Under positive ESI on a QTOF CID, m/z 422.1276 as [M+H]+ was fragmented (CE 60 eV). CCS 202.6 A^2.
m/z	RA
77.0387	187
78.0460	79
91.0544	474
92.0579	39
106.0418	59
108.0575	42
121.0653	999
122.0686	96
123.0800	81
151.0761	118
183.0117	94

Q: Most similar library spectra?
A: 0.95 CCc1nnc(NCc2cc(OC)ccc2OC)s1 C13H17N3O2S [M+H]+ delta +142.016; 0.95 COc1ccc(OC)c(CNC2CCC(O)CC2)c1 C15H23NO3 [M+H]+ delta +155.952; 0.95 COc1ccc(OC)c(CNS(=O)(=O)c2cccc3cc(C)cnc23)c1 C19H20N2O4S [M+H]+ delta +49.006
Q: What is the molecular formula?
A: C20H23NO7S
Q: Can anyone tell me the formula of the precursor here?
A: C20H24NO7S+
Q: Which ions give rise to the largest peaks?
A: 183.0117 C8H7O3S+; 151.0761 C9H11O2+; 121.0653 C8H9O+; 91.0544 C7H7+; 77.0387 C6H5+
Q: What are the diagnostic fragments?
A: 91.0544 = benzyl/tropylium; 77.0387 = phenyl
Q: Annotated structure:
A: O=S(=O)(CCC(=O)NCc1cc(OC)ccc1OC)c1ccc2c(c1)OCCO2
